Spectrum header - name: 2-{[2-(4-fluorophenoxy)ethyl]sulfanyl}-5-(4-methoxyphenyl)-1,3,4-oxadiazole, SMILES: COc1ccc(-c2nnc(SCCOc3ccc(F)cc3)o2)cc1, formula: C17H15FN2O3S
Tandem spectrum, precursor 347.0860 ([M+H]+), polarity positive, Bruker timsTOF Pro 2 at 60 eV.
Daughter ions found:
      m/e      Int.
  109.045     100.0
  133.053      91.7
   95.029      88.3
  135.044      61.6
   77.039      47.6
   91.054      45.1
  134.060      41.8
  115.001      34.8
  103.042      34.5
   75.023      30.2
  107.049      21.8
   92.026      20.4
  119.037      20.2
   83.029      19.3
   91.042      19.1
   90.034      13.0
Collision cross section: 182.8
